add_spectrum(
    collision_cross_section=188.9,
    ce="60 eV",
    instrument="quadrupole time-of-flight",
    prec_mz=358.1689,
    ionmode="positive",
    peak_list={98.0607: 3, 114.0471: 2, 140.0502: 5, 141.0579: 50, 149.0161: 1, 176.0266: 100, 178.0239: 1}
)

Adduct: [M+H]+
Candidate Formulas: C20H24ClN3O (+2.3 ppm), C19H29Cl2NO (-2.8 ppm), C15H24ClF4N3 (+6.0 ppm), C16H28N3O2PS (-6.6 ppm); 52 CHNOPSFCl formulas within 10 ppm
Formula: C20H24ClN3O
Smiles: O=C(C1CCC(NCc2cc(Cl)cc3cccnc23)C1)N1CCCC1
